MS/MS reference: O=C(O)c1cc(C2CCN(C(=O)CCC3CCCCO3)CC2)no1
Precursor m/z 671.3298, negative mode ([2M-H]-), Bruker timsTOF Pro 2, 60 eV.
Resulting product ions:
# above 30% of base peak
249.161 [C14H21N2O2-]
# 5-30%
139.076 [C8H11O2-]; 109.077
# below 5%
182.119 [C10H16NO2-]; 140.108 [C8H14NO-]
